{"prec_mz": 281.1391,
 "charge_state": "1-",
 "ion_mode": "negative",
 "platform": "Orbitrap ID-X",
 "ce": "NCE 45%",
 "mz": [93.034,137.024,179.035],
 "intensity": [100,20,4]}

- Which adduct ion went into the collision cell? [M-H]-
- exact_mass_neutral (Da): 282.1467
- Formulas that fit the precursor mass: C9H15FN10 (-0.5 ppm), C15H22O5 (-1.2 ppm), C11H18F4N4 (-1.4 ppm), C8H22N6O3S (-3.7 ppm), C16H26S2 (-4.3 ppm); 10 CHNOPSFCl formulas within 5 ppm
- Which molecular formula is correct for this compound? C15H22O5
- Main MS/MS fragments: 179.035 C9H7O4-; 137.024 C7H5O3-; 93.034 C6H5O-
- Compound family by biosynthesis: Terpenoids / Sesquiterpenoids / Bisabolane sesquiterpenoids
- Identify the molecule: 12-Hydroxysydonic acid
- What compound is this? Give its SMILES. CC(CO)CCCC(C)(O)c1ccc(C(=O)O)cc1O
